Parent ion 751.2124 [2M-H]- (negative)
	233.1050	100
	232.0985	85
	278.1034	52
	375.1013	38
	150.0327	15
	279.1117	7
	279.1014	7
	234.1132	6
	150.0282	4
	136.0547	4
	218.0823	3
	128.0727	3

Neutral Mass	376.1093
Formula	C18H20N2O5S
Precursor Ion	C36H39N4O10S2-
Fragments	278.1034 C14H16NO5-; 234.1132 C13H16NO3-; 232.0985 C13H14NO3-; 218.0823 C12H12NO3-; 128.0727 C6H10NO2-
Groups	carboxylic acid, amide, methoxy, benzene ring, piperidine, thiazole
Smiles	COc1cc(C(=O)N2CCC(C(=O)O)CC2)ccc1OCc1cscn1
Instrument	Bruker timsTOF Pro 2
Collision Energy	60 eV
Ccs	262.5
